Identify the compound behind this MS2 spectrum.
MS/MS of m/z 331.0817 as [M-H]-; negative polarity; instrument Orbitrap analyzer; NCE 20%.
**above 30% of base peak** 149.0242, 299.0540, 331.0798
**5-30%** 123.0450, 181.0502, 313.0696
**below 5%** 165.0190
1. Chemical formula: C17H16O7
2. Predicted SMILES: COC(=O)c1cc(OC)cc(O)c1C(=O)c1c(O)cc(C)cc1O
3. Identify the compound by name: Isosulochrin
